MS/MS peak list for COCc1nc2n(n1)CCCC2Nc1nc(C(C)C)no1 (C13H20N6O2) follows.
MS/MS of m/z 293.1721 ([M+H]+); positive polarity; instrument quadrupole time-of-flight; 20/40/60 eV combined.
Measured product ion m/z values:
# Abundant (above 30% of base peak)
177.078 209.104
# Less abundant (5-30%)
111.056 134.072 136.088 166.099 261.147 293.173
